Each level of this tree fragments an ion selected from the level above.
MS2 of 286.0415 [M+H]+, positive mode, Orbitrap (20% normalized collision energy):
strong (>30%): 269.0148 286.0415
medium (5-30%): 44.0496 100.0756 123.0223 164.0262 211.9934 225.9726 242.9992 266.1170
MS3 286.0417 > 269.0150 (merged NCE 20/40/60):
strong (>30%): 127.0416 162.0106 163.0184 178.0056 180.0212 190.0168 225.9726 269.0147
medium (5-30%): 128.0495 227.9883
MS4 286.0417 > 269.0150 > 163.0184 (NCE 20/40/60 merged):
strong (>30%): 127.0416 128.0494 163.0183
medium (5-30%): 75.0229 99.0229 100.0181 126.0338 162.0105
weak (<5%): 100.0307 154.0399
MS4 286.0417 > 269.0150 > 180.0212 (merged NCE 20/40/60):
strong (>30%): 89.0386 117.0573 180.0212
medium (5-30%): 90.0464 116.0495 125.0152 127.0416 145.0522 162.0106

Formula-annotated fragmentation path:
C11H13ClN3O2S+ -(H3N)-> C11H10ClN2O2S+ -(C2H4NO2S)-> C9H6ClN+
Formula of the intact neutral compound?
C11H12ClN3O2S
2D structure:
c1cc(S(=O)(=O)NCCN)c2cnccc2c1Cl
